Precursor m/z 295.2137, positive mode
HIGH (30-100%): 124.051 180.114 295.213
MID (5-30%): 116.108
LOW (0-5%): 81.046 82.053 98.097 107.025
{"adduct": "[M+H]+", "candidate_formulas": "C12H27FN4O3 (-1.0 ppm), C15H26N4O2 (+2.9 ppm), C14H31ClN2O2 (-3.3 ppm), C12H30N4O2S (-8.6 ppm); 10 CHNOPSFCl formulas within 10 ppm", "formula": "C15H26N4O2", "rdbe": "5", "smiles": "CCCCn1ncc(NC(=O)N2CCCOC(C)C2)c1C", "instrument": "Bruker timsTOF Pro 2", "collision_energy": "20/40/60 eV combined", "ccs": "178.5"}
